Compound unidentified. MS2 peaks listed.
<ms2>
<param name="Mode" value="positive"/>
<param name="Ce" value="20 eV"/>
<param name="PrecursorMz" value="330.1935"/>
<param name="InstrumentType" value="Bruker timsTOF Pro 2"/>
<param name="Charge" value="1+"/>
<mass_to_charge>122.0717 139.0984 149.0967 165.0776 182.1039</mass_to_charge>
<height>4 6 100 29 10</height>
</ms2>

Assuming [M+H]+, what neutral mass results? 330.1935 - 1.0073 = 329.1862 Da.
Accurate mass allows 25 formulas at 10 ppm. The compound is C17H23N5O2 (+3.2 ppm, 9 rings plus double bonds).
Top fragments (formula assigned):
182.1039 C7H12N5O+, loss of C10H12O
165.0776 C7H9N4O+, loss of C10H15NO
149.0967 C10H13O+, loss of C7H11N5O
139.0984 C6H11N4+, loss of C11H13NO2
122.0717 C6H8N3+, loss of C11H16N2O2
Fragment-to-structure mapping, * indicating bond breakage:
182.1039 *NC(=O)NCCNc1ncccn1
165.0776 *C(=O)NCCNc1ncccn1
149.0967 *C(C)c1cc(C)ccc1OC
139.0984 *NCCNc1ncccn1
We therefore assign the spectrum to COc1ccc(C)cc1C(C)NC(=O)NCCNc1ncccn1, a compound of formula C17H23N5O2.
Without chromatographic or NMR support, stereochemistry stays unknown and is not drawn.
